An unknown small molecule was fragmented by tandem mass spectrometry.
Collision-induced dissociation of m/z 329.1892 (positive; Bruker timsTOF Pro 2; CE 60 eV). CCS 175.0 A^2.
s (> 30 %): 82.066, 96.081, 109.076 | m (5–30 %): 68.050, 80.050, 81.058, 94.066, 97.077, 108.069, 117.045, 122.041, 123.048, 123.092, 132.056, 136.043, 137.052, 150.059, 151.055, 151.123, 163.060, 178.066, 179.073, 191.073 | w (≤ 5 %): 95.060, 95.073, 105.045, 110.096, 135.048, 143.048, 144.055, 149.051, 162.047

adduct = [M+H]+
formula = C17H21FN6
smiles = Cc1nn(CCC)c(C)c1CNc1ccc(F)c(-c2nc[nH]n2)c1
